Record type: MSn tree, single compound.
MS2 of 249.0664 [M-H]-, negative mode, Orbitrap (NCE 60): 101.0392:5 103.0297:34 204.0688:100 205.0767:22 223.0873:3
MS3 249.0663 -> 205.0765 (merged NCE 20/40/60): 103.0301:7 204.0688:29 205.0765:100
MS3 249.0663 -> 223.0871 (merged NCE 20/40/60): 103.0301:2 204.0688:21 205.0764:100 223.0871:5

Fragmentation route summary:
C15H9N2O2- -(CO2)-> C14H9N2-
Question: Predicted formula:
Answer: C15H10N2O2
Question: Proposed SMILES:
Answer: O=C(O)c1cc(-c2cccnc2)nc2ccccc12
